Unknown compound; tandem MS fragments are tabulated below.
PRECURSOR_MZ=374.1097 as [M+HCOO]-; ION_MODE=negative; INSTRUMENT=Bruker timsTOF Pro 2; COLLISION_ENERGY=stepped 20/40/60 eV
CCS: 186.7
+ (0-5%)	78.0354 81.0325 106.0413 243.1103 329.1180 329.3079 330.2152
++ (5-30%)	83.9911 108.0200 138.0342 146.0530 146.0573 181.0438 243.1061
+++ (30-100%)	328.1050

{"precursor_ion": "C14H18F2N5O3S-", "fragments": "328.1050 C13H16F2N5OS-; 243.1061 C10H13F2N4O-; 181.0438 C8H9N2OS-; 146.0530 C5H6F2N3-; 108.0200 C4H2N3O-; 106.0413 C5H4N3-; 83.9911 C3H2NS-; 78.0354 C5H4N-", "neutral_losses": "CH2O2 (formic acid from the adduct) to 328.1050", "formula": "C13H17F2N5OS", "rdbe": "7", "smiles": "c1csc(C(C)(CC)NC(=O)Nc2cnn(CC(F)F)c2)n1"}
